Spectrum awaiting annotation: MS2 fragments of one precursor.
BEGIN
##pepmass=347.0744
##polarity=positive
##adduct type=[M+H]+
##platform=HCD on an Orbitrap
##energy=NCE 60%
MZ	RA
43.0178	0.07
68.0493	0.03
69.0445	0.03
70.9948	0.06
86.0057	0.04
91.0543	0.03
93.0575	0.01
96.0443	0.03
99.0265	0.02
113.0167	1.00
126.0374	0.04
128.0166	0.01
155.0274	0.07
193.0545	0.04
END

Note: [M+H]+ assumed; M = 347.0744 - 1.0073 = 346.0671 Da.
Mass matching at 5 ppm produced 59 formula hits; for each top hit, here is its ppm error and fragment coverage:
C8H13F3N6O4S 0.0 ppm, 100%
C14H14N6OS2 +0.2 ppm, 100%
C15H20Cl2N2OS -0.6 ppm, 100%
C11H15FN6O2S2 -3.1 ppm, 100%
Equal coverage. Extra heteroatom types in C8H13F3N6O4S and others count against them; C14H14N6OS2 stands (+0.2 ppm, RDBE 11).
Peak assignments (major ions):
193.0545 C8H9N4S+, loss of C6H6N2OS
155.0274 C6H7N2OS+, loss of C8H8N4S
113.0167 C4H5N2S+, loss of C10H10N4OS
86.0057 C3H4NS+, loss of C11H11N5OS
43.0178 C2H3O+, loss of C12H12N6S2
Which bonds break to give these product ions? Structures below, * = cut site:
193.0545 *Sc1nnc(-c2ccncc2)n1C
155.0274 *Cc1csc(NC(C)=O)n1
113.0167 *Cc1csc(N*)n1
86.0057 *c1csc(*)n1
Taken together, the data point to CC(=O)Nc1nc(CSc2nnc(-c3ccncc3)n2C)cs1 (C14H14N6OS2).
